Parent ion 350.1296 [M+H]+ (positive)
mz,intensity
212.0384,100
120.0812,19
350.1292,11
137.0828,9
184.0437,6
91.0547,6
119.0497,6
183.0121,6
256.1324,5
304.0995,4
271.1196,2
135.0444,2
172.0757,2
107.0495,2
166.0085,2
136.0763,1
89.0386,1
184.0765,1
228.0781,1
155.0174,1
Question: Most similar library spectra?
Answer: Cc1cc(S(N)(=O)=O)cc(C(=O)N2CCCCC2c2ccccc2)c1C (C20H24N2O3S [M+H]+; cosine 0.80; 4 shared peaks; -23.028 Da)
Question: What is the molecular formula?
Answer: C15H19N5O3S
Question: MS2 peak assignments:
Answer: 256.1324 C14H16N4O+; 212.0384 C9H10NO3S+; 184.0437 C8H10NO2S+; 183.0121 C8H7O3S+; 137.0828 C6H9N4+; 120.0812 C8H10N+; 119.0497 C8H7O+; 91.0547 C7H7+
Question: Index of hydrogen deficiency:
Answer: 9
Question: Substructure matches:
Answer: amide; sulfonamide; benzene ring
Question: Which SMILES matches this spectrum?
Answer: CNS(=O)(=O)c1ccc(C)c(C(=O)N2CCn3c(C)nnc3C2)c1
Question: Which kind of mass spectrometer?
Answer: Bruker timsTOF Pro 2
Question: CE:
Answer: 40 eV
Question: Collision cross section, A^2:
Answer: 176.7
